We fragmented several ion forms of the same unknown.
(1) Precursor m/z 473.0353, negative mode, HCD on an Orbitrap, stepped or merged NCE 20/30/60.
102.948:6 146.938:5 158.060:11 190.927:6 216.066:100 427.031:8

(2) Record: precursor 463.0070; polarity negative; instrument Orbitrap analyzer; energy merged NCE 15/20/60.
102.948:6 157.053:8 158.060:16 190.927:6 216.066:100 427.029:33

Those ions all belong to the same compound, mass 428.0371 from 473.0353 as [M+HCOO]-, 428.0376 from 463.0070 as [M+Cl]-.
Proposed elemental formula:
C20H17BrN2O4
Main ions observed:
from the [M+HCOO]- precursor, 427.031 C20H16BrN2O4-, 216.066 C12H10NO3-
Propose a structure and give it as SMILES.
COC(=O)c1cc(OCC(=O)Nc2ccc(Br)cc2)c2cc(C)ccc2n1
